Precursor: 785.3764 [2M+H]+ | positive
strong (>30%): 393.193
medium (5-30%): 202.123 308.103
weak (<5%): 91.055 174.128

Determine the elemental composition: C22H24N4O3. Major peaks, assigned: 393.193 C22H25N4O3+, 308.103 C17H14N3O3+, 202.123 C13H16NO+. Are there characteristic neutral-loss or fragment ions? 91.055 = benzyl/tropylium. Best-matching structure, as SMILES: Cc1cc(C(=O)NCc2ccc(C(=O)N3CCCCC3)cc2)c2c(C)noc2n1. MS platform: Bruker timsTOF Pro 2. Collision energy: 20/40/60 eV combined. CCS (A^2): 273.9.
